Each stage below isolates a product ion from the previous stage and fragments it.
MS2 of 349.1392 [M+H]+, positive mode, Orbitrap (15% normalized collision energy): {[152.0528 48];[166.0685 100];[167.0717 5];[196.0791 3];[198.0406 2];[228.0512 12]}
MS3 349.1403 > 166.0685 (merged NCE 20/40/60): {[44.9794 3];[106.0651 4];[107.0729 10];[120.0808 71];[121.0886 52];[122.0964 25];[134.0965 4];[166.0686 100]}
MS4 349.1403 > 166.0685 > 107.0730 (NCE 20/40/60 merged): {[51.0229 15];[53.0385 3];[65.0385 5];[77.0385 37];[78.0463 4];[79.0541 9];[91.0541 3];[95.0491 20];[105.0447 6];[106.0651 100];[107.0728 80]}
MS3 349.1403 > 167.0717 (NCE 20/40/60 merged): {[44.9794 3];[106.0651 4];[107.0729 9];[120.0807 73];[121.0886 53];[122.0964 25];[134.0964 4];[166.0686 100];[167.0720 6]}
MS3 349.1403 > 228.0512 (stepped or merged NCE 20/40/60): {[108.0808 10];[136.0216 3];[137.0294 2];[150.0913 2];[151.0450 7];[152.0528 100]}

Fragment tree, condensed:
C18H25N2OS2+ -(C9H13NOS)-> C9H12NS+ -(C2H3S)-> C7H9N+
C18H25N2OS2+ -(C8H11N)-> C10H14NOS2+
{"formula": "C18H24N2OS2", "smiles": "CN(C)c1ccc(SCOCSc2ccc(N(C)C)cc2)cc1", "name": "4-{[({[4-(dimethylamino)phenyl]sulfanyl}methoxy)methyl]sulfanyl}-N,N-dimethylaniline"}
